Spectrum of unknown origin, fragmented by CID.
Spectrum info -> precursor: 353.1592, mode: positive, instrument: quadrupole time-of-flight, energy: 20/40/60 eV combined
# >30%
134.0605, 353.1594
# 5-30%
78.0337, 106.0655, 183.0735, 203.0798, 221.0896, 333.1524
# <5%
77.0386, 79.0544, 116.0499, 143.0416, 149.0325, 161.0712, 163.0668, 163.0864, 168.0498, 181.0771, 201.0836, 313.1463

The [M+H]+ assignment implies a neutral mass of 353.1592 - 1.0073 = 352.1519 Da.
Elemental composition C17H19F3N4O (+2.4 ppm, RDBE 9), picked from 59 formulas within 10 ppm.
Taking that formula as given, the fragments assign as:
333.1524 C17H19F2N4O+, loss of hydrogen fluoride (FH)
203.0798 C9H10F3N2+, loss of C8H10N2O
134.0605 C8H8NO+, loss of C9H12F3N3
106.0655 C7H8N+, loss of C10H12F3N3O
78.0337 C5H4N+, loss of C12H16F3N3O
Candidate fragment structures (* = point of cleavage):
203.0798 *CC1CCc2nc(C(F)(F)F)cn2C1
134.0605 *C(=O)c1ccncc1CC
106.0655 *c1ccncc1CC
78.0337 *c1ccncc1*
We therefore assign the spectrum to CCc1cnccc1C(=O)NCC1CCc2nc(C(F)(F)F)cn2C1, a compound of formula C17H19F3N4O.
Heads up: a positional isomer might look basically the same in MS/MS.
